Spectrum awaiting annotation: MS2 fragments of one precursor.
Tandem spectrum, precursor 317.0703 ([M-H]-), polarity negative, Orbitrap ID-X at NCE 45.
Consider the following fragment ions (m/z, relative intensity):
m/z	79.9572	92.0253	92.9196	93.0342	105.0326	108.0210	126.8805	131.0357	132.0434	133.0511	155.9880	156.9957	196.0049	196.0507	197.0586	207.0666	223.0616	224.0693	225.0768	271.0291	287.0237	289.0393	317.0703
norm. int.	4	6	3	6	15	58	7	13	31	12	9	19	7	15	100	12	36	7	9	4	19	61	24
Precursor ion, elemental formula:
C14H13N4O3S-
Fragment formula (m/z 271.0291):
C12H7N4O2S-
Loss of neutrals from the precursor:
C2H4 (ethylene) to 289.0393; C2H6O (ethanol) to 271.0291
From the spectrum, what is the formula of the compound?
C14H14N4O3S
Structure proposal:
c12ccnn1cc(NS(=O)(=O)c1ccccc1OCC)cn2
